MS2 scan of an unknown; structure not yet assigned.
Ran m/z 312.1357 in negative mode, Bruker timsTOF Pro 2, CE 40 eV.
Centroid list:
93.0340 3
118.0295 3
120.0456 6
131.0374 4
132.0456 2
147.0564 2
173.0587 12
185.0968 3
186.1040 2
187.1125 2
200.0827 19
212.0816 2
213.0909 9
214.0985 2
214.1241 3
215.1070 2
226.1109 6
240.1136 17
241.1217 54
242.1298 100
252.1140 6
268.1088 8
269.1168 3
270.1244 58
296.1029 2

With [M-H]- as the ion type, we get M = 312.1357 + 1.0073 = 313.1430.
Mass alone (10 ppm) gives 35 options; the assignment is C17H19N3O3, error +1.1 ppm, RDBE 10.
Can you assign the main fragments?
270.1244 C15H16N3O2-, loss of ketene (C2H2O)
268.1088 C15H14N3O2-, loss of C2H4O
252.1140 C15H14N3O-, loss of C2H4O2
242.1298 C14H16N3O-, loss of C3H2O2
240.1136 C14H14N3O-, loss of C3H4O2
226.1109 C14H14N2O-, loss of C3H4NO2
200.0827 C11H10N3O-, loss of C6H8O2
Substructures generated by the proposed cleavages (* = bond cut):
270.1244 *Nc1[nH]nc(C2CCCC2)c1-c1ccc2c(c1)OCO2
268.1088 *Nc1[nH]nc(C2CCCC2)c1-c1ccc2c(c1)OCO2
In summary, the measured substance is CC(=O)Nc1[nH]nc(C2CCCC2)c1-c1ccc2c(c1)OCO2, of composition C17H19N3O3.
